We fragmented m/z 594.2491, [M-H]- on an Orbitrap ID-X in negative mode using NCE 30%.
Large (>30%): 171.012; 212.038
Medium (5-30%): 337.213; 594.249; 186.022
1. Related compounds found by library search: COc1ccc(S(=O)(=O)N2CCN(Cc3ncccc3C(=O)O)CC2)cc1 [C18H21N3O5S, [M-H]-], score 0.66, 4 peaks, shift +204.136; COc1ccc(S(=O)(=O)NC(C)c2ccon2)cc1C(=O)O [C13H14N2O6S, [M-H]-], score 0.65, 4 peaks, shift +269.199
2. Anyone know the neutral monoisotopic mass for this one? 595.2577
3. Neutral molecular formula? C29H37N7O5S
4. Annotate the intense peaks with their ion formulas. 212.038 C9H10NO3S-; 171.012 C7H7O3S-
5. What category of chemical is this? Organoheterocyclic compounds > Diazanaphthalenes
6. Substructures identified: carboxylic acid, methoxy, sulfonamide, benzene ring, pyridine, piperidine, pyrimidine
7. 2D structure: COc1ccc(S(=O)(=O)NC(CNc2nc(C)nc(N3CCC(c4ccc5c(n4)NCCC5)CC3)c2C)C(=O)O)cc1
